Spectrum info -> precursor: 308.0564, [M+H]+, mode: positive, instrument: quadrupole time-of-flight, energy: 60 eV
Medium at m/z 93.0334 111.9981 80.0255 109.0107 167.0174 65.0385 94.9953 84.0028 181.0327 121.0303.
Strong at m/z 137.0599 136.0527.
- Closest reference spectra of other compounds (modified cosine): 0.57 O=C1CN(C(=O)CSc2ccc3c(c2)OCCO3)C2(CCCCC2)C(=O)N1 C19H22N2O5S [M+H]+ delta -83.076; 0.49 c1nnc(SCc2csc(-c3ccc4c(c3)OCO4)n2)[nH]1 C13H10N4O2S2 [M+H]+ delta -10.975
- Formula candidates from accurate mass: C12H12F3NO3S (+0.4 ppm), C15H14FNOS2 (-3.1 ppm), C9H13N3O7S (+5.5 ppm), C18H10FNOS (+7.9 ppm); 62 CHNOPSFCl formulas within 10 ppm
- Which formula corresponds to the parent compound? C12H12F3NO3S
- What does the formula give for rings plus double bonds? 6
- Proposed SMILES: O=C(CSc1ccc2c(c1)OCCO2)NCC(F)(F)F
- Molecule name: 2-(2,3-dihydro-1,4-benzodioxin-6-ylsulfanyl)-N-(2,2,2-trifluoroethyl)acetamide
